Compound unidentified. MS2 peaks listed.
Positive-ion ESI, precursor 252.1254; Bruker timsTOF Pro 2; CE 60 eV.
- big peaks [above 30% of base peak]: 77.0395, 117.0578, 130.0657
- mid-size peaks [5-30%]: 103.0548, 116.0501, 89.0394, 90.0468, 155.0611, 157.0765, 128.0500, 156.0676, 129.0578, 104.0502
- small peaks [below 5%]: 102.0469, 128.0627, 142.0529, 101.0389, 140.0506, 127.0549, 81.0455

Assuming [M+H]+, subtracting the adduct gives 252.1254 - 1.0073 = 251.1181 Da for the neutral.
A 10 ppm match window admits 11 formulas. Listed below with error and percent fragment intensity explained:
C11H14FN5O -0.5 ppm, 58%
C13H18ClN3 -3.2 ppm, 51%
C14H13N5 +4.1 ppm, 62%
C11H17N5S -9.3 ppm, 58%
The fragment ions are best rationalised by C14H13N5 (delta +4.1 ppm, RDBE 11).
With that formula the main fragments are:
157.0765 C10H9N2+, loss of C4H5N3
156.0676 C10H8N2+, loss of C4H6N3
155.0611 C10H7N2+, loss of C4H7N3
142.0529 C9H6N2+, loss of C5H8N3
128.0500 C9H6N+, loss of C5H8N4
77.0395 C6H5+, loss of C8H9N5; phenyl
Which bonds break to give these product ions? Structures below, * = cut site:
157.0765 *Cc1ccn(-c2ccccc2)n1
156.0676 *Cc1ccn(-c2ccccc2)n1
155.0611 *Cc1ccn(-c2ccccc2)n1
142.0529 *c1ccn(-c2ccccc2)n1
Formula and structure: C14H13N5; n1ccncc1NCc1ccn(-c2ccccc2)n1
